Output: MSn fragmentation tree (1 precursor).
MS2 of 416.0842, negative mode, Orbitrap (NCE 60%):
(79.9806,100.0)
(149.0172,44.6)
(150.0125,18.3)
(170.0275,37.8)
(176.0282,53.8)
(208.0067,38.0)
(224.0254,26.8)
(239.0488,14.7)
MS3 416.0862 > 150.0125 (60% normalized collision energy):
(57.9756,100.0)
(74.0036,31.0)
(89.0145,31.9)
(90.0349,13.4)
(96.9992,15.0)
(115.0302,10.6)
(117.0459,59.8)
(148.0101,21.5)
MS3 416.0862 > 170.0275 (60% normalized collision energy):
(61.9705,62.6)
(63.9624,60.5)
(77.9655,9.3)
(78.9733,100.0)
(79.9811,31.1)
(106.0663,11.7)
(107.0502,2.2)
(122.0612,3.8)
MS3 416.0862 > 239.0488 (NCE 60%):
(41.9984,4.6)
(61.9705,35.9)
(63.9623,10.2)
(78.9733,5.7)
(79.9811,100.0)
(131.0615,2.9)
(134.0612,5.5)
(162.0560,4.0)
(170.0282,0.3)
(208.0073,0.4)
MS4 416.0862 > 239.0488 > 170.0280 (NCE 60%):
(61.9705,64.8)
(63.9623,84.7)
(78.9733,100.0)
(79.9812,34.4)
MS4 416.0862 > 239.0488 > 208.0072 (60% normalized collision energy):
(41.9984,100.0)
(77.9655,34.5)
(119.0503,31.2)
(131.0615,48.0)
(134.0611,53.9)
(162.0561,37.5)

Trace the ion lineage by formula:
C18H18N5O3S2- -(C12H14N2O3S)-> C6H4N3S-
C18H18N5O3S2- -(C11H10N4OS)-> C7H8NO2S-
C18H18N5O3S2- -(C8H7N3S)-> C10H11N2O3S- -(C3H3NO)-> C7H8NO2S-
C18H18N5O3S2- -(C8H7N3S)-> C10H11N2O3S- -(CH5N)-> C9H6NO3S-
Q: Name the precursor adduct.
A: [M-H]-
Q: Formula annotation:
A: C18H19N5O3S2
Q: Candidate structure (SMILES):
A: Cc1ccc(S(N)(=O)=O)cc1C(=O)N1CCN(c2ncnc3sccc23)CC1
